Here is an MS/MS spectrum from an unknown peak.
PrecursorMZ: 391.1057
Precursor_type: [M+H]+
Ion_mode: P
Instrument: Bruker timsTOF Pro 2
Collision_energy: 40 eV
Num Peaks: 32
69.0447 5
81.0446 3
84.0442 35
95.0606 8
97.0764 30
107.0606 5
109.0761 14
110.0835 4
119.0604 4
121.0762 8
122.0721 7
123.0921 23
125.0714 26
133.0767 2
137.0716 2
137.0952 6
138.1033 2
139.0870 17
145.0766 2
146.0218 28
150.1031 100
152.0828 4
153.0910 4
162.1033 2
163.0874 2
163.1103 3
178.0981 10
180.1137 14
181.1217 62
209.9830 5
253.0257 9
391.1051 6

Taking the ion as [M+H]+, the neutral mass is 391.1057 - 1.0073 = 390.0984 Da.
Accurate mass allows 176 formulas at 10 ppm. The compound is C15H17F3N4O3S (+2.8 ppm, 8 rings plus double bonds).
Proposed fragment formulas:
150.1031 C8H12N3+, loss of C7H6F3NO3S
146.0218 C6H3F3N+, loss of C9H15N3O3S
139.0870 C7H11N2O+, loss of C8H7F3N2O2S
125.0714 C6H9N2O+, loss of C9H9F3N2O2S
123.0921 C7H11N2+, loss of C8H7F3N2O3S
97.0764 C5H9N2+, loss of C10H9F3N2O3S
84.0442 C4H6NO+, loss of C11H12F3N3O2S
Structural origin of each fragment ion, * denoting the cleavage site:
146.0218 *c1ccc(C(F)(F)F)nc1
125.0714 *OC(*)c1cnn(CC)c1
123.0921 *CC(*)c1cnn(CC)c1
97.0764 *c1cnn(CC)c1
Answer: C15H17F3N4O3S, CCn1cc(C2CN(S(=O)(=O)c3ccc(C(F)(F)F)nc3)CCO2)cn1
